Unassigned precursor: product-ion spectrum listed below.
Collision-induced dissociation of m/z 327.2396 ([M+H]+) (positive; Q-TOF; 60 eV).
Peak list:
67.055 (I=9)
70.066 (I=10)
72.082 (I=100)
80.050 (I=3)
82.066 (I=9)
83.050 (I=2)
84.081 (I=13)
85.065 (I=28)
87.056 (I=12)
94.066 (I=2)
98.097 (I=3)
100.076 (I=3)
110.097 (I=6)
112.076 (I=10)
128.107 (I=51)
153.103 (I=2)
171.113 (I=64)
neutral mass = 326.2318
precursor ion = C16H31N4O3+
fragments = 171.113 C8H15N2O2+; 128.107 C7H14NO+; 72.082 C4H10N+
diagnostic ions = 84.081 = tetrahydropyridinium (piperidine type)
formula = C16H30N4O3
rdbe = 4
groups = lactam, tertiary amine, urea
smiles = CC1NC(=O)CCC1NC(=O)N(CCN(C)C)CC1CCCO1
